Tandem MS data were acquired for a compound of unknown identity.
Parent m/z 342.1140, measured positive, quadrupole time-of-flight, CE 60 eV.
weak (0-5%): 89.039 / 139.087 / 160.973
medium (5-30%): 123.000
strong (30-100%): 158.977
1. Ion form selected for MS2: [M+H]+
2. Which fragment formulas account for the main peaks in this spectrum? 158.977 C7H5Cl2+, 139.087 C7H11N2O+, 123.000 C7H4Cl+
3. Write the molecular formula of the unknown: C16H21Cl2N3O
4. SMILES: O=C1NCCCN1C1CCN(Cc2cc(Cl)cc(Cl)c2)CC1
5. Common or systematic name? 1-{1-[(3,5-dichlorophenyl)methyl]piperidin-4-yl}-1,3-diazinan-2-one
